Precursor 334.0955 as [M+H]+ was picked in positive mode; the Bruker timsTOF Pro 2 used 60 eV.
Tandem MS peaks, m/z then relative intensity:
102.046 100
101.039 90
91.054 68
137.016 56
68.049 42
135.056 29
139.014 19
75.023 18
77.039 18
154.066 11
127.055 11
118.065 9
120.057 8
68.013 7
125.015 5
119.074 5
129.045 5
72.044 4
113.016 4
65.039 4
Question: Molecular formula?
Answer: C16H16ClN3O3
Question: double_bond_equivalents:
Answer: 10
Question: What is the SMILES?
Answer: O=C(NC(CO)c1cccc(Cl)c1)c1cc(=O)[nH]c(C2CC2)n1
Question: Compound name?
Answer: N-[1-(3-chlorophenyl)-2-hydroxyethyl]-2-cyclopropyl-6-oxo-1,6-dihydropyrimidine-4-carboxamide
